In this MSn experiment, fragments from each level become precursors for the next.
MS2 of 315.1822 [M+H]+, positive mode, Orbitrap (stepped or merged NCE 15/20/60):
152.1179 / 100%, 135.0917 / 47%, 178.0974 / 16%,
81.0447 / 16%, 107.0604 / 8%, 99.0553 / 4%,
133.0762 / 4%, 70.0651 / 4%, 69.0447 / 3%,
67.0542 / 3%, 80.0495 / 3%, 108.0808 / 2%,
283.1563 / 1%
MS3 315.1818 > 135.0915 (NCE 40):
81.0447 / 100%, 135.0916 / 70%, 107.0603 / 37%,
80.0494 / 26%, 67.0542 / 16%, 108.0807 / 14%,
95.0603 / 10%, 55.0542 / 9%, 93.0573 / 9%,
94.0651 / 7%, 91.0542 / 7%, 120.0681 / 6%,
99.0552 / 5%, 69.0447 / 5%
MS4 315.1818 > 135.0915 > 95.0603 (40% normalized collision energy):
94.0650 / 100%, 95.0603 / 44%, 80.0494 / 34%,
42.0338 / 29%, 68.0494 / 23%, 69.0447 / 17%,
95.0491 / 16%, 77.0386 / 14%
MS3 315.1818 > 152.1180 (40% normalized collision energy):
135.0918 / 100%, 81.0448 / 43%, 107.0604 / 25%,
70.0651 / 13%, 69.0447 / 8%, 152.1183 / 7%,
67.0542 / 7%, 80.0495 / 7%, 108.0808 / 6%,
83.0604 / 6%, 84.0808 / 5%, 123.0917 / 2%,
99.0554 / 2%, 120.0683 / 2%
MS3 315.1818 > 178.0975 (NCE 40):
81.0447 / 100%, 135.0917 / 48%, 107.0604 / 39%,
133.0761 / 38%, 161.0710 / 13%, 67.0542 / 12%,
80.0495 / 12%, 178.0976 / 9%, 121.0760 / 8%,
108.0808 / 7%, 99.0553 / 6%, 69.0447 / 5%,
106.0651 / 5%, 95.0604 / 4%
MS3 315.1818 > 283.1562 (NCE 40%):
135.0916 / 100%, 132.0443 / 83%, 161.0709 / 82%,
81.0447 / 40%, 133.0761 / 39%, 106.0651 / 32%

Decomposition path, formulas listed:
C17H23N4O2+ -(C9H12N2O2)-> C8H11N2+ -(C3H4)-> C5H7N2+
C17H23N4O2+ -(C9H9NO2)-> C8H14N3+
C17H23N4O2+ -(C8H11NO)-> C9H12N3O+
C17H23N4O2+ -(CH4O)-> C16H19N4O+
What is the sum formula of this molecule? C17H22N4O2. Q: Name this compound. N-[3-(methoxymethyl)phenyl]-2-(1H-pyrazol-3-yl)piperidine-1-carboxamide. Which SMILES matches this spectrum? COCc1cccc(NC(=O)N2CCCCC2c2ccn[nH]2)c1.
